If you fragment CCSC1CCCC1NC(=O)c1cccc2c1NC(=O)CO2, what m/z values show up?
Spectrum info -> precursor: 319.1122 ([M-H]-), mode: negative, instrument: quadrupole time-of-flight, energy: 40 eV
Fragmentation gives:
high: 120.0452 [C7H6NO-]	148.0403 [C8H6NO2-]	257.0935 [C14H13N2O3-] | mid: 118.0297 [C7H4NO-]	229.0984 [C13H13N2O2-]	147.0322 [C8H5NO2-]	93.0348 [C6H5O-] | low: 319.1125 [C16H19N2O3S-]	227.0820 [C13H11N2O2-]
CCS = 173.1
